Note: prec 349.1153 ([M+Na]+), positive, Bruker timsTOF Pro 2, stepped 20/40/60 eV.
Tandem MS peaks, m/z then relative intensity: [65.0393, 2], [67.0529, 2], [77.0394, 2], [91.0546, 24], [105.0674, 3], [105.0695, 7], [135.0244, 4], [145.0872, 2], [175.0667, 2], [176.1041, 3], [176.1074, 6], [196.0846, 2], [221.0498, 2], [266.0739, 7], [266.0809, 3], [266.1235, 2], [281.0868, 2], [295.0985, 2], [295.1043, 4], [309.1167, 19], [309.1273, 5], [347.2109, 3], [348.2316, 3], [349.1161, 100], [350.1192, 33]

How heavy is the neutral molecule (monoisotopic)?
326.1267
Elemental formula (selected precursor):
C18H18N2NaO4+
From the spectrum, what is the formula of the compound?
C18H18N2O4
double_bond_equivalents:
11
SMILES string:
COC(=O)C1c2ccccc2CCN1C(=O)c1ccn(C)c(=O)c1
